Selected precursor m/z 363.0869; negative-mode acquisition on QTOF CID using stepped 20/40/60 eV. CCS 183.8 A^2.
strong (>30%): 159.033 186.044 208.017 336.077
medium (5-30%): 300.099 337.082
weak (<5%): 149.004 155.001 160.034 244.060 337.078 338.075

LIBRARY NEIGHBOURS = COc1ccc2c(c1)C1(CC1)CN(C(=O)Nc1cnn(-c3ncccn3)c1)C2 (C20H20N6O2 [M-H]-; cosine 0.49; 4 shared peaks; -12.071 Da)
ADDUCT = [M-H]-
FORMULA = C16H17ClN4O4
PRECURSOR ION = C16H16ClN4O4-
NEUTRAL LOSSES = CHN (hydrogen cyanide) to 336.077
SMILES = CNC(=O)CN(C)c1cnn(-c2ccc(C(=O)OC)cc2)c(=O)c1Cl
